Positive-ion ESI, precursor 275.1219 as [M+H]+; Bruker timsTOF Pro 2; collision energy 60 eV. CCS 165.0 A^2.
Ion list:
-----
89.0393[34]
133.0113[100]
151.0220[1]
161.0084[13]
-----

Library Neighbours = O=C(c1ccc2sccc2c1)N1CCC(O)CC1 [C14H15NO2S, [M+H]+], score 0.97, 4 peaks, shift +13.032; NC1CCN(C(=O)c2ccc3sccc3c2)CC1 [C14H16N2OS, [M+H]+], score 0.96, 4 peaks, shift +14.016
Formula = C15H18N2OS
Precursor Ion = C15H19N2OS+
Smiles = CNCC1CCN(C(=O)c2ccc3sccc3c2)C1
